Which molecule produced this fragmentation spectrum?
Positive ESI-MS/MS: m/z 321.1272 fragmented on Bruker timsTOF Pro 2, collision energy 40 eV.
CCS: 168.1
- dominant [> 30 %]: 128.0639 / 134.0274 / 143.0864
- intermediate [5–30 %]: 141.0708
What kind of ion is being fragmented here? [M+H]+. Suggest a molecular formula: C16H20N2O3S. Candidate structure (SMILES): O=C(CN1CCCS1(=O)=O)NC1C2CCc3ccccc3C21.
